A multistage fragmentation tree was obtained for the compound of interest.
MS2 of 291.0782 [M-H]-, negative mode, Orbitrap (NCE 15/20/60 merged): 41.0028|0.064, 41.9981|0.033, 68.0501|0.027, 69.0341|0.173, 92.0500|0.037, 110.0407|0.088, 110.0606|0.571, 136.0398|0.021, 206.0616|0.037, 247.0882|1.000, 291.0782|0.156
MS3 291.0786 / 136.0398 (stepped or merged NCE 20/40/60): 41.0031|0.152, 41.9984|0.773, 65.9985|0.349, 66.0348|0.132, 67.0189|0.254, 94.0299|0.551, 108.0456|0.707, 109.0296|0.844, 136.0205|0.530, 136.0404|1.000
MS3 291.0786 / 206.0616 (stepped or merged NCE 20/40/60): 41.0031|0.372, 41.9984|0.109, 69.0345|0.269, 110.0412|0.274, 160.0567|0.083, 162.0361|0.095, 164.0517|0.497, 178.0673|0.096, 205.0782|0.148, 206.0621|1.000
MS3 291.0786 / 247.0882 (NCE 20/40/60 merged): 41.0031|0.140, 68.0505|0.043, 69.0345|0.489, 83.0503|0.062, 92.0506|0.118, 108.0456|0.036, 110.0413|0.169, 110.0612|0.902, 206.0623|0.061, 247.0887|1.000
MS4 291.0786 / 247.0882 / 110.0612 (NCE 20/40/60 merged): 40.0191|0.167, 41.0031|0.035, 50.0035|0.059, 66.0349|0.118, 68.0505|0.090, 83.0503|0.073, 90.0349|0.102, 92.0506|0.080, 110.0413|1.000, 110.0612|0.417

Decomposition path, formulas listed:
C14H12FN2O4-, minus C7H6FNO2 gives C7H6NO2-
C14H12FN2O4-, minus CO2 gives C13H12FN2O2-, minus C7H4FNO gives C6H8NO-
1. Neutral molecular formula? C14H13FN2O4
2. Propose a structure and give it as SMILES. Cc1noc(C)c1CC(=O)Nc1ccc(F)c(C(=O)O)c1
